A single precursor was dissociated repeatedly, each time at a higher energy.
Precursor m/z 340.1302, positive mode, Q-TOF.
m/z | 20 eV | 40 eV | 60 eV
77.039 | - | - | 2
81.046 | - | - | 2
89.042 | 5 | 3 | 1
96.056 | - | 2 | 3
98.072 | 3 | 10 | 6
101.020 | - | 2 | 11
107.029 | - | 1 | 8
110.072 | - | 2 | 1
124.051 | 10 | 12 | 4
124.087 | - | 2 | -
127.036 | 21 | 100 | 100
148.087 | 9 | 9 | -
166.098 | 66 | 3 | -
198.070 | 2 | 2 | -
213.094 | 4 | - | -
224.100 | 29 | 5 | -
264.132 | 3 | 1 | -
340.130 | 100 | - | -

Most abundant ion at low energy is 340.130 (C16H20F2N3OS+); at high energy it is 127.036 (C7H5F2+).
The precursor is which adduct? [M+H]+
Fragment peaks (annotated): 224.100 C11H12F2N3+, 166.098 C8H12N3O+, 127.036 C7H5F2+, 124.051 C5H6N3O+
Provide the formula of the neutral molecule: C16H19F2N3OS
Proposed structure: C(CC)(SC)C(=O)Nc1c(C)cnn1Cc1cc(F)ccc1F
